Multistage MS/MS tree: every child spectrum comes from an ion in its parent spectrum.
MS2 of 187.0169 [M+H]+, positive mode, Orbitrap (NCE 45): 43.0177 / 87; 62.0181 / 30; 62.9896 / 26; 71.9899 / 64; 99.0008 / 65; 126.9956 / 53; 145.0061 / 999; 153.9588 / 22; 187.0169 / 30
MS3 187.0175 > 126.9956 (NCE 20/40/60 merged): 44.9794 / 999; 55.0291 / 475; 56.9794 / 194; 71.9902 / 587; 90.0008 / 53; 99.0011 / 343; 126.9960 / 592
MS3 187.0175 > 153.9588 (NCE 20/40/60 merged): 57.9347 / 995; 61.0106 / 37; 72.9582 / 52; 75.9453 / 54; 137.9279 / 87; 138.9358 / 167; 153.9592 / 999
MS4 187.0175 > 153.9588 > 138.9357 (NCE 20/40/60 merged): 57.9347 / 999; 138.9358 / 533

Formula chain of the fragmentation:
C6H7N2O3S+ -(C2H4O2)-> C4H3N2OS+
C6H7N2O3S+ -(CH7N)-> C5NO3S+
formula	C6H6N2O3S
smiles	CC(=O)Nc1nc(C(=O)O)cs1
